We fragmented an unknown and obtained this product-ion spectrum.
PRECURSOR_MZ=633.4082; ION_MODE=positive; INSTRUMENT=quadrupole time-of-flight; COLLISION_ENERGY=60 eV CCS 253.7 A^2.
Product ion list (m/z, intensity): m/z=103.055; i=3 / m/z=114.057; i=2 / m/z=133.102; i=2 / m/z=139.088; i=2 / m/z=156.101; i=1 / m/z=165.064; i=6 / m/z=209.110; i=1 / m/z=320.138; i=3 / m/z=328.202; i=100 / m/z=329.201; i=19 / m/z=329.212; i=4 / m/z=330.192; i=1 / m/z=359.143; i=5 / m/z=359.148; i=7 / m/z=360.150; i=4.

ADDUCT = [2M+Na]+
FORMULA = C17H27N3O2
GROUPS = amide, urea, benzene ring
SMILES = CC(NC(=O)NCC(C)(C)C(N)=O)C(C)(C)c1ccccc1
